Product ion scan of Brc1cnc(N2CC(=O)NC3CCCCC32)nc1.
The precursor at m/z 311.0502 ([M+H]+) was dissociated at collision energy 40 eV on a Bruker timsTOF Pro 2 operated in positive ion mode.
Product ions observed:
79.0551 11
81.0705 25
98.0969 21
173.9668 73
185.9664 62
211.9823 13
254.0292 100
283.0561 13
CCS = 164.0
